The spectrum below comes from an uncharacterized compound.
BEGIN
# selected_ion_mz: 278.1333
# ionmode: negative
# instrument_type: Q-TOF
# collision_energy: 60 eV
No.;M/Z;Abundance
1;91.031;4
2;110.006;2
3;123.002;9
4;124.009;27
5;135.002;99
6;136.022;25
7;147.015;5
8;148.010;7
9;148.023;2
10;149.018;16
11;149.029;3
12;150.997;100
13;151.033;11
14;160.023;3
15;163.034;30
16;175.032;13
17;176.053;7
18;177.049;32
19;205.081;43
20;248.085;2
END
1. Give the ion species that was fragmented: [M-H]-
2. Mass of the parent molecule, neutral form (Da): 279.1405
3. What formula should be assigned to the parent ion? C14H20N3OS-
4. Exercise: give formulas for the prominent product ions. 163.034 C8H7N2S-; 150.997 C6H3N2OS-; 135.002 C6H3N2S-
5. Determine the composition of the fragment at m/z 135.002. C6H3N2S-
6. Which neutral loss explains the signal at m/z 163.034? C6H13NO
7. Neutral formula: C14H21N3OS
8. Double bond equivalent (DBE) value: 6
9. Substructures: urea; thioether; pyridine
10. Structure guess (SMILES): CCSc1ccc(NC(=O)N2CCCCCC2)cn1
